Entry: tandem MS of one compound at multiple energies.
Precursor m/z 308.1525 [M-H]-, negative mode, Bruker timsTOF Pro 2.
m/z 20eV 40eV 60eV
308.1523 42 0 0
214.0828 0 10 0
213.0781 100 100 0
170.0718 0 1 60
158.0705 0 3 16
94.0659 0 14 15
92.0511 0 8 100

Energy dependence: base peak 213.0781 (C11H9N4O-) at low CE -> 92.0511 (C6H6N-) at high CE.
formula	C17H19N5O
smiles	C1(C#N)(C(=O)NCCc2nc(-c3ccccc3)n[nH]2)CCCC1
